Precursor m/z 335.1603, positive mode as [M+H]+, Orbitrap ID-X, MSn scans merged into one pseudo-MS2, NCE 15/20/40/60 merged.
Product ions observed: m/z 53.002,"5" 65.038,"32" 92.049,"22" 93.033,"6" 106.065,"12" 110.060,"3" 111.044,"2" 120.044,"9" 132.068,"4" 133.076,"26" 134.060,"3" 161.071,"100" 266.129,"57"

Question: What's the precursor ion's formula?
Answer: C18H19N6O+
Question: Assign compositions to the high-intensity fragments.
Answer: 266.129 C16H16N3O+, 161.071 C9H9N2O+, 133.076 C8H9N2+, 106.065 C7H8N+, 92.049 C6H6N+
Question: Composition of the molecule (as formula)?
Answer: C18H18N6O
Question: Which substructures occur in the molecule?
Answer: amide; benzene ring; pyrimidine
Question: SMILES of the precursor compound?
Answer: Cc1ncc(C(=O)Nc2ccc(Cn3cncn3)cc2)c(C2CC2)n1
